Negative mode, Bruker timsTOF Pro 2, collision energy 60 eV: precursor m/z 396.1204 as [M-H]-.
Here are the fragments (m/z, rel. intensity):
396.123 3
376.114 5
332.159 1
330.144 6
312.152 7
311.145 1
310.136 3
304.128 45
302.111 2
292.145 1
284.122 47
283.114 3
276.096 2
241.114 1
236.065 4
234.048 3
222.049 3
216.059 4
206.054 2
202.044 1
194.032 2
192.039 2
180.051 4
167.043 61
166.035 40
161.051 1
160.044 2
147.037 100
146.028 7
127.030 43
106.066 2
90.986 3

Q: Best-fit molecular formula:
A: C18H21F2N3O3S
Q: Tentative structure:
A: O=C(c1ccc2[nH]c(C(F)F)nc2c1)N1CCS(=O)(=O)C2(CCCCC2)C1
Q: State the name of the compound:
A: 4-[2-(difluoromethyl)-1H-1,3-benzodiazole-5-carbonyl]-1lambda6-thia-4-azaspiro[5.5]undecane-1,1-dione
